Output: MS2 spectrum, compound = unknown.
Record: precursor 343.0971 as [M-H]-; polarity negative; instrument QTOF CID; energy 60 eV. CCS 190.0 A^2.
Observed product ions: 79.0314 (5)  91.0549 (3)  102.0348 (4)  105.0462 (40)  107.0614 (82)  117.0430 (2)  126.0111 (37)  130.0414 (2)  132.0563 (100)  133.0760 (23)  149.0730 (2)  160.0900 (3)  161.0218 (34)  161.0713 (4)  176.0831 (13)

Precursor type [M-H]-; M(neutral) = 343.0971 + 1.0073 = 344.1044 Da.
Taking C17H17ClN4O2 from the 90 candidates at 10 ppm (+1.1 ppm error, RDBE 11).
Subformula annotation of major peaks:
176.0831 C9H10N3O-, loss of C8H6ClNO
132.0563 C7H6N3-, loss of C10H10ClNO2
126.0111 C6H5ClN-, loss of C11H11N3O2
107.0614 C6H7N2-, loss of C11H9ClN2O2
105.0462 C6H5N2-, loss of C11H11ClN2O2
Bond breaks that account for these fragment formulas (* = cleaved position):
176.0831 *CC(*)NC(=O)c1n[nH]c2c1CCC2
126.0111 *N(*)c1cccc(Cl)c1
107.0614 *c1n[nH]c2c1CCC2
105.0462 *c1n[nH]c2c1CCC2
Assigned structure c1(C(=O)NC2CCN(c3cccc(Cl)c3)C2=O)n[nH]c2c1CCC2; molecular formula C17H17ClN4O2.
Isomers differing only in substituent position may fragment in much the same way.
